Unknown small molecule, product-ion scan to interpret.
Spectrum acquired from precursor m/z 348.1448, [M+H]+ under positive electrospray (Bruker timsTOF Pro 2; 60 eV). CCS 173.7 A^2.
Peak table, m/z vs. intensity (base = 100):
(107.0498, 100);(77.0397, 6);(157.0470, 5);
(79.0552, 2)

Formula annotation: C16H23F2NO3S
Propose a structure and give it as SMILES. CN(Cc1ccc(OC(F)F)cc1)C1CCCCC1S(C)(=O)=O
